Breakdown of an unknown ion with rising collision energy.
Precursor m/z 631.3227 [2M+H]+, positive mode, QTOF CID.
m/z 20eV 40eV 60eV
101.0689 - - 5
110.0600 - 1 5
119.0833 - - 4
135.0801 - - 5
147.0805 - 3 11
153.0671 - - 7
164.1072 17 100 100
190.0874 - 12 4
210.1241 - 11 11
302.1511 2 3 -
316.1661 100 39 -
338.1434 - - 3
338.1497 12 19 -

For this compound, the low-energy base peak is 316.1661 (C17H22N3O3+) and the high-energy base peak is 164.1072 (C10H14NO+).
Major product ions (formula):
316.1661 C17H22N3O3+; 210.1241 C10H16N3O2+; 190.0874 C11H12NO2+; 164.1072 C10H14NO+; 147.0805 C10H11O+
Elemental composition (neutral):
C17H21N3O3
SMILES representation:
Cc1cc(CCNC(=O)N2Cc3ccccc3OCC2C)on1
